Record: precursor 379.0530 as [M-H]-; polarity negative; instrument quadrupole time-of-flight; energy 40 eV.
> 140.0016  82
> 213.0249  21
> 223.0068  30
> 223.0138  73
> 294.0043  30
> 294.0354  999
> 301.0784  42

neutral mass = 380.0598
candidate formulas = C17H17ClN2O4S (+1.4 ppm), C19H8N8S (+2.7 ppm), C13H27Cl2O2PS2 (+9.4 ppm); 191 CHNOPSFCl formulas within 10 ppm
formula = C17H17ClN2O4S
smiles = O=C(O)c1csc(CNC(=O)C2(c3ccc(Cl)cc3)CCOCC2)n1
